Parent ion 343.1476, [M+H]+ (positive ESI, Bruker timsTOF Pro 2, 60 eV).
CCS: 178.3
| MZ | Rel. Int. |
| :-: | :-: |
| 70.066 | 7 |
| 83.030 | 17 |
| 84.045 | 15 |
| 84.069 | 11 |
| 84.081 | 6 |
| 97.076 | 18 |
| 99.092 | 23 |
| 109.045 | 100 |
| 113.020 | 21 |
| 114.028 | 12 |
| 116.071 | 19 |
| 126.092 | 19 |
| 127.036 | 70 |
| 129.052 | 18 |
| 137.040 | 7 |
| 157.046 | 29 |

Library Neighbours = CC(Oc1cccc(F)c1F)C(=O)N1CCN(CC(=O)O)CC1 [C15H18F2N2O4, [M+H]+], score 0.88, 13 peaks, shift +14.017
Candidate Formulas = C17H24FO4P (+2.0 ppm), C16H20F2N2O4 (+3.5 ppm), C9H23FN8OS2 (-5.0 ppm), C18H27ClO2S (-5.0 ppm), C16H24Cl2N4 (+7.4 ppm); 64 CHNOPSFCl formulas within 10 ppm
Formula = C16H20F2N2O4
Fragments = 157.046 C8H7F2O+, 127.036 C7H5F2+, 113.020 C6H3F2+, 109.045 C7H6F+, 99.092 C5H11N2+
Name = 3-{4-[2-(2,3-difluorophenoxy)propanoyl]piperazin-1-yl}propanoic acid
Smiles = CC(Oc1cccc(F)c1F)C(=O)N1CCN(CCC(=O)O)CC1
